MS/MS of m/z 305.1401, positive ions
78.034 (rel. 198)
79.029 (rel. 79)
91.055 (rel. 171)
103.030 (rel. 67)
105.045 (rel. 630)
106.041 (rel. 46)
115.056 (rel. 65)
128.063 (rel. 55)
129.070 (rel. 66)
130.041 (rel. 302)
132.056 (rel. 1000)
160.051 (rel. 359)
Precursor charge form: [M+H]+. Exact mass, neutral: 304.1324. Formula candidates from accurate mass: C18H16N4O (+1.4 ppm), C13H16F4N4 (+5.6 ppm), C11H21N4O4P (+9.1 ppm); 34 CHNOPSFCl formulas within 10 ppm. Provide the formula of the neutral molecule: C18H16N4O. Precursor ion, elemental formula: C18H17N4O+. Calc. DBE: 13. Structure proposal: c1c(C(=O)N2CCC(c3ccccc3)C2)cnc2nccnc12. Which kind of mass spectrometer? Bruker timsTOF Pro 2. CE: 60 eV. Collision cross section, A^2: 174.8.
